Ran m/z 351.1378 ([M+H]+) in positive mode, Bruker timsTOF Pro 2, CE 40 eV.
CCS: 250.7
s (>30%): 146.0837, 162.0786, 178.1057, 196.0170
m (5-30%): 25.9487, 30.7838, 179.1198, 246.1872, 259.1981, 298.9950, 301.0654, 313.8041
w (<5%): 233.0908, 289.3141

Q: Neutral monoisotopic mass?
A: 350.1300
Q: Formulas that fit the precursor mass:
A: C17H22N2O4S (+1.4 ppm), C18H18N6S (-2.4 ppm), C22H19FO3 (-3.7 ppm), C10H22F3N4O4P (-7.3 ppm); 81 CHNOPSFCl formulas within 10 ppm
Q: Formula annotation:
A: C17H22N2O4S
Q: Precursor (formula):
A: C17H23N2O4S+
Q: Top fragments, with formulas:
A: 162.0786 C9H10N2O+; 146.0837 C9H10N2+
Q: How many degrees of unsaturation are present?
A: 8
Q: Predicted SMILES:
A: c1cc(C)cc(Cc2noc(CC3CCCS(=O)(=O)C3)n2)c1OC
